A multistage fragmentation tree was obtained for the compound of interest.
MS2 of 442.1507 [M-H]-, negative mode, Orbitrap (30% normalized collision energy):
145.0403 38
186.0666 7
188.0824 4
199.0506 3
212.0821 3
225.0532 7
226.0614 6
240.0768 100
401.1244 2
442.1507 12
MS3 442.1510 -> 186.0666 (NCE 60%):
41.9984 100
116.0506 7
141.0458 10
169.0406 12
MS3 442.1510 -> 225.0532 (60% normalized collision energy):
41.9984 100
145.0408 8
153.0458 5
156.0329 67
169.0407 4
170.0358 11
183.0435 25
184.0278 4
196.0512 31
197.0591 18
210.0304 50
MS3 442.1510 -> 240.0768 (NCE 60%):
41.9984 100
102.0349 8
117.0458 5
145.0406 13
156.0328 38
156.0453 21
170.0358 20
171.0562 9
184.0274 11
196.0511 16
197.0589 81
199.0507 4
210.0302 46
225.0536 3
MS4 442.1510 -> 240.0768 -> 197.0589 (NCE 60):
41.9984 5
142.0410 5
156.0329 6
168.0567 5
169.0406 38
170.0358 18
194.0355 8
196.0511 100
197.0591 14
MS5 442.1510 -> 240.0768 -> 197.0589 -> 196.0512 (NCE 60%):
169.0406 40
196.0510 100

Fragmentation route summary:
C24H20N5O4- -(C14H12N2O3)-> C10H8N3O-
C24H20N5O4- -(C12H13N2O2)-> C12H7N3O2-
C24H20N5O4- -(C11H10N2O2)-> C13H10N3O2- -(C2H3O)-> C11H7N3O- -(H)-> C11H6N3O-
formula	C24H21N5O4
np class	Alkaloids > Anthranilic acid alkaloids
name	BRD-K35234321-001-01-9
smiles	CC1C(=O)N2c3ccccc3C3(O)CC4C(=O)NC(C)(c5nc6ccccc6c(=O)n54)N1C23
main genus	Aspergillus
